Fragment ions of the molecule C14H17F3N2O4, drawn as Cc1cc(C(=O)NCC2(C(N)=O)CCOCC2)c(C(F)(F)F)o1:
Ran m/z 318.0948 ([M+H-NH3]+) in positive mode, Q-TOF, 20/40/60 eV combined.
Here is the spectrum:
177.0163	100	C7H4F3O2+
97.0650	60	C6H9O+
290.0999	39	C13H15F3NO3+
260.0897	31	C12H13F3NO2+
101.0201	29	C5H3F2+
149.0211	22	C6H4F3O+
121.0263	17	C5H4F3+
318.0929	10	C14H15F3NO4+
194.0423	7	C7H7F3NO2+
272.0887	7	C13H13F3NO2+
127.0194	6
174.0365	6	C7H6F2NO2+
99.0243	6
79.0542	4	C6H7+
134.0239	4	C7H4NO2+
75.0037	4
77.0389	3	C6H5+
154.0305	3
71.0294	3
